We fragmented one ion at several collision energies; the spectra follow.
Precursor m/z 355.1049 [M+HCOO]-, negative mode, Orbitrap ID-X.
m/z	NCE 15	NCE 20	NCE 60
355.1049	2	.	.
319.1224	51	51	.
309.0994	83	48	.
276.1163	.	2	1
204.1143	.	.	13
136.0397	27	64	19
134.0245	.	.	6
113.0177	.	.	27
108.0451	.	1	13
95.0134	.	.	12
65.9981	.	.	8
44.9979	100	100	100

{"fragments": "309.0994 C16H13N4O3-; 108.0451 C6H6NO-; 44.9979 CHO2-", "formula": "C16H14N4O3", "smiles": "O=C(NCc1cnn2ccccc12)Nc1ccc2c(c1)OCO2"}
